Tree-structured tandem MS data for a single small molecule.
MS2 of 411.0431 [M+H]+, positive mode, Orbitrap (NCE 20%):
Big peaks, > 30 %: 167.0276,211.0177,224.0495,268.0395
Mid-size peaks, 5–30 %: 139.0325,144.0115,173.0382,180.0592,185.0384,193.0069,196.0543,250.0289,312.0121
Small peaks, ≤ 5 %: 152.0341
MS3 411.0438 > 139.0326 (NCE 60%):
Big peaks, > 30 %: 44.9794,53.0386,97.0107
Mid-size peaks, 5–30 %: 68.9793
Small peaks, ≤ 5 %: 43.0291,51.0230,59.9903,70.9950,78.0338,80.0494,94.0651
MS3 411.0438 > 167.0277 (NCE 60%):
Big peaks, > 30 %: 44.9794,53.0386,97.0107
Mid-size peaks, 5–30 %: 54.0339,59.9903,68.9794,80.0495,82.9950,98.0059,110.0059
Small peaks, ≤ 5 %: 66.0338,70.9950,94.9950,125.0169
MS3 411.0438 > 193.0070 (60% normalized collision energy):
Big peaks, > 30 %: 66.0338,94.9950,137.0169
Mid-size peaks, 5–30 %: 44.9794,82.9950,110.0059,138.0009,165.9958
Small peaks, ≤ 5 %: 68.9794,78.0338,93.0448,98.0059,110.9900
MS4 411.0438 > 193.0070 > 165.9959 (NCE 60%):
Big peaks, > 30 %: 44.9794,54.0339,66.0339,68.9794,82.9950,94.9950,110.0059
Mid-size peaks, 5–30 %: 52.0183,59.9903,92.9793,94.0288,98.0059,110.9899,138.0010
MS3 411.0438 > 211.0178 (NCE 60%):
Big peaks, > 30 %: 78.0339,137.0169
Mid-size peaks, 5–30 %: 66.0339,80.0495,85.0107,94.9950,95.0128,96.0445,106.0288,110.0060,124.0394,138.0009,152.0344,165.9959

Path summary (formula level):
C15H15N4O6S2+ -(C9H8N2O6S)-> C6H7N2S+
C15H15N4O6S2+ -(C8H8N2O5S)-> C7H7N2OS+
C15H15N4O6S2+ -(C7H10N2O4S)-> C8H5N2O2S+ -(CHN)-> C7H4NO2S+
C15H15N4O6S2+ -(C7H8N2O3S)-> C8H7N2O3S+
What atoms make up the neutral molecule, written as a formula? C15H14N4O6S2
Class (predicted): Beta lactams
Suggested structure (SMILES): Nc1nc(C(=CCC(=O)O)C(=O)NC2C(=O)N3C(C(=O)O)=CCSC23)cs1
Name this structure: ceftibuten
